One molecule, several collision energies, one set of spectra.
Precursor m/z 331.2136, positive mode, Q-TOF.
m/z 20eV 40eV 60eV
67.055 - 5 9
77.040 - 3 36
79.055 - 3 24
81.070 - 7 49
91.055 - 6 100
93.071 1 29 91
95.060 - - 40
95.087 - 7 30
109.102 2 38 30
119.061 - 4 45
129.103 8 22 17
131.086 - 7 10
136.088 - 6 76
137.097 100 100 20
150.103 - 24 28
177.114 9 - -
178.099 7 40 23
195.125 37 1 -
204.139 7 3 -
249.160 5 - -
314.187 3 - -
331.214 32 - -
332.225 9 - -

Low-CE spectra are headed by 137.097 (C9H13O+); high-CE spectra are headed by 91.055 (C7H7+).
adduct: [M+H]+
fragments: 195.125 C9H15N4O+, 178.099 C9H12N3O+, 150.103 C8H12N3+, 137.097 C9H13O+, 136.088 C7H10N3+, 119.061 C7H7N2+, 109.102 C8H13+, 95.087 C7H11+
formula: C18H26N4O2
smiles: CC1CCC(=CC(=O)NC2CCC(=O)NC2c2ccnn2C)CC1
